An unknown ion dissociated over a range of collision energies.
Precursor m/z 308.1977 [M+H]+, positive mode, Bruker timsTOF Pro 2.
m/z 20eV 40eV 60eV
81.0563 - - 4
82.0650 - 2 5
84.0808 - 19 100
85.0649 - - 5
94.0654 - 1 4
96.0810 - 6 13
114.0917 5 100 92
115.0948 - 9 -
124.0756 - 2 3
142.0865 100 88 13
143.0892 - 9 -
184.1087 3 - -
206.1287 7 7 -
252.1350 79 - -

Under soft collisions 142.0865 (C7H12NO2+) leads; under hard collisions 84.0808 (C5H10N+) leads.
1. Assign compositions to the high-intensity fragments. 252.1350 C12H18N3O3+; 142.0865 C7H12NO2+; 114.0917 C6H12NO+; 96.0810 C6H10N+; 84.0808 C5H10N+
2. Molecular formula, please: C16H25N3O3
3. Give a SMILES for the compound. CC(C)(C)OC(=O)C1(C)CCCN1Cc1noc(C2CC2)n1
